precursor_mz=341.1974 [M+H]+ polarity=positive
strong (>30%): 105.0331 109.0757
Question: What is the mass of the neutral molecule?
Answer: 340.1899
Question: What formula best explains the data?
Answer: C19H24N4O2
Question: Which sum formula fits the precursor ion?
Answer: C19H25N4O2+
Question: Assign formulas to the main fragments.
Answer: 109.0757 C6H9N2+, 105.0331 C7H5O+
Question: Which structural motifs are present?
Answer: amide, benzene ring, piperazine, pyrazole
Question: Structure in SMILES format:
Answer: Cc1c(CCC(=O)N2CCN(C(=O)c3ccccc3)CC2)cnn1C
Question: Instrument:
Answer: Orbitrap ID-X
Question: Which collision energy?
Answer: 60% (normalized)
